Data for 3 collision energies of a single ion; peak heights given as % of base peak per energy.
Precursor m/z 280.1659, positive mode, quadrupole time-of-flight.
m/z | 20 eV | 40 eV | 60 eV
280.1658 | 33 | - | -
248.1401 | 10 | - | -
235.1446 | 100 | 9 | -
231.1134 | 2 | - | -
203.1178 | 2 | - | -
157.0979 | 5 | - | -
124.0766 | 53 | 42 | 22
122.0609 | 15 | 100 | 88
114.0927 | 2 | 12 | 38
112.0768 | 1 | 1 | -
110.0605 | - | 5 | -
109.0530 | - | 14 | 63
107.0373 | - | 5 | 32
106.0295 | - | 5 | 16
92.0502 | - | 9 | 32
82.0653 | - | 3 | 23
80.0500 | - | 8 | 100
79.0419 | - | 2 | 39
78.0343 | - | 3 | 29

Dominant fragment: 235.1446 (C13H19N2O2+) at low energy, 80.0500 (C5H6N+) at high energy.
What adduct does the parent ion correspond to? [M+H]+
Q: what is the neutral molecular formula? C14H21N3O3
Identify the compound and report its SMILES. COCC1(C(N)=O)CCCN1Cc1cncc(OC)c1
Compound: 2-(methoxymethyl)-1-[(5-methoxypyridin-3-yl)methyl]pyrrolidine-2-carboxamide
